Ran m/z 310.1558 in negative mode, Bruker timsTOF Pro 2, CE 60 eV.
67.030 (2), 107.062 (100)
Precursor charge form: [M-H]-
Deduce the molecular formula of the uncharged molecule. C18H21N3O2
Compound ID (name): 1-(2-methylpyridin-4-yl)-3-{[(2S,3R)-2-phenyloxolan-3-yl]methyl}urea
Annotation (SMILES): Cc1cc(NC(=O)NCC2CCOC2c2ccccc2)ccn1
